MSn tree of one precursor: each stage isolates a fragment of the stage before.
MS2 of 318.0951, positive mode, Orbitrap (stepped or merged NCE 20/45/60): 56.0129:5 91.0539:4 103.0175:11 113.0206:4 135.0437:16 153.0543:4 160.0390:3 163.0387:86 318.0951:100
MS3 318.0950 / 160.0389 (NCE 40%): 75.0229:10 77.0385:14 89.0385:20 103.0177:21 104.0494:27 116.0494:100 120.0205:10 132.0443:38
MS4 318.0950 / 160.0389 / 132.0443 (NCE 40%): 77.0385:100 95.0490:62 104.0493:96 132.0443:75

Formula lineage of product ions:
C14H15F3NO4+, minus C5H9F3O2 gives C9H6NO2+, minus CO gives C8H6NO+
The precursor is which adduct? [M+H]+. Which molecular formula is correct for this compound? C14H14F3NO4. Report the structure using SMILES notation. COC(=O)c1ccc(C(=O)N2CC(OCC(F)(F)F)C2)cc1.
